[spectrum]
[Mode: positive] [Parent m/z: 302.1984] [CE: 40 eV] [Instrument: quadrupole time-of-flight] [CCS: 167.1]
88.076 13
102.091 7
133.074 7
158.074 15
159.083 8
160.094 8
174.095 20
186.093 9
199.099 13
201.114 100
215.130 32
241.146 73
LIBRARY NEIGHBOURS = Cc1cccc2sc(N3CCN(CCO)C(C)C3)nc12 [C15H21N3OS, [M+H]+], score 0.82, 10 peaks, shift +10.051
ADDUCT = [M+H]+
CANDIDATE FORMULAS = C16H23N5O (+2.9 ppm), C16H31NS2 (+4.4 ppm), C15H27NO5 (+7.3 ppm); 10 CHNOPSFCl formulas within 10 ppm
FORMULA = C16H23N5O
SMILES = Cc1cnn(-c2cccc(N3CCN(CCO)C(C)C3)n2)c1
